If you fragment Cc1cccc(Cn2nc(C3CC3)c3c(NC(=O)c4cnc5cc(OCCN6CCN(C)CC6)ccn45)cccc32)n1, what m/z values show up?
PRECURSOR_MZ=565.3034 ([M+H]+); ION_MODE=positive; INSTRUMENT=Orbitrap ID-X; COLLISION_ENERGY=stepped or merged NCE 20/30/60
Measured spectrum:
# peak_mz, INTENSITY, Ion
70.0650, 13, C4H8N+
84.0806, 13, C5H10N+
98.0837, 3, C5H10N2+
127.1230, 100, C7H15N2+
